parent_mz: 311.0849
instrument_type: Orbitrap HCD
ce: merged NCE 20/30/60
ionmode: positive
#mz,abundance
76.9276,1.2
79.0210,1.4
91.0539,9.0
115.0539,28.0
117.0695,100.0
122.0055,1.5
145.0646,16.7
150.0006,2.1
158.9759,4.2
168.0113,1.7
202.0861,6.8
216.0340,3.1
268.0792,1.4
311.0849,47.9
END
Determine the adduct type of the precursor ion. [M+H]+
Chemical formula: C17H14N2O2S
Output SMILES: O=C(Nc1cc(-c2ccsc2)no1)C1(c2ccccc2)CC1
Which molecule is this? 1-PHENYL-N-[3-(THIOPHEN-3-YL)-1,2-OXAZOL-5-YL]CYCLOPROPANE-1-CARBOXAMIDE
